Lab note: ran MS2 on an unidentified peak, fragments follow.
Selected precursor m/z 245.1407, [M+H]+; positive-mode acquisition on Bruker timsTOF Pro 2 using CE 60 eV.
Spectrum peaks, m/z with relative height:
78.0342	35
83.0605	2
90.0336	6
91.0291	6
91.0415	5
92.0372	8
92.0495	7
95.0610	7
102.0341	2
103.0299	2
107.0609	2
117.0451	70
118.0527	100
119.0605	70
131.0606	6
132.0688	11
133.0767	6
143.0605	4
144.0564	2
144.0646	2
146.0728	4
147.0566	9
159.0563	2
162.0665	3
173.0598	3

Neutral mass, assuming [M+H]+: 245.1407 - 1.0073 = 244.1334 Da.
Tolerance 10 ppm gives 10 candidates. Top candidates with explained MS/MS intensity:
C10H17FN4O2 -0.5 ppm, 23%
C11H21N2O2P -2.6 ppm, 20%
C5H18ClFN8 +3.0 ppm, 4%
C13H16N4O +4.1 ppm, 99%
C10H20N4OS -9.7 ppm, 18%
C13H16N4O (+4.1 ppm, RDBE 8) gives the best fit to the product ions.
Proposed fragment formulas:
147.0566 C8H7N2O+, loss of C5H10N2
119.0605 C7H7N2+, loss of C6H10N2O
118.0527 C7H6N2+, loss of C6H11N2O
117.0451 C7H5N2+, loss of C6H12N2O
95.0610 C5H7N2+, loss of C8H10N2O
92.0372 C5H4N2+, loss of C8H13N2O
78.0342 C5H4N+, loss of C8H13N3O
Q: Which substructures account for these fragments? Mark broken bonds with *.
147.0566 *C(=O)c1ccc2nccn2c1
119.0605 *c1ccc2nccn2c1
118.0527 *c1ccc2nccn2c1
117.0451 *c1ccc2nccn2c1
Assigned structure CC1CNCCN1C(=O)c1ccc2nccn2c1; molecular formula C13H16N4O.
